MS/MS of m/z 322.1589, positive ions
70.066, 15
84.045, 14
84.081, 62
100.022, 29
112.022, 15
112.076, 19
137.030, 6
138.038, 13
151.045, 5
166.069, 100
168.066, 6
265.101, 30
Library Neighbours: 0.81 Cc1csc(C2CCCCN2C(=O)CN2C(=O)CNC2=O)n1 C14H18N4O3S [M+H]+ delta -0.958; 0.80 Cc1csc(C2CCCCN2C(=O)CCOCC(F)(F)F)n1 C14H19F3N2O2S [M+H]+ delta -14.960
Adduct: [M+H]+
Formula: C16H23N3O2S
Precursor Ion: C16H24N3O2S+
Fragments: 265.101 C13H17N2O2S+; 166.069 C9H12NS+; 112.076 C6H10NO+; 112.022 C5H6NS+; 100.022 C4H6NS+; 84.081 C5H10N+; 84.045 C4H6NO+; 70.066 C4H8N+
Diagnostic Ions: 84.081 = tetrahydropyridinium (piperidine type); 70.066 = pyrrolinium (proline/pyrrolidine immonium)
Groups: amide; lactam; piperidine; thiazole
Smiles: O=C(C1CC(=O)N(CC)C1)N1CCCCC1c1nc(C)cs1
Instrument: Bruker timsTOF Pro 2
Collision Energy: 40 eV
Ccs: 169.5
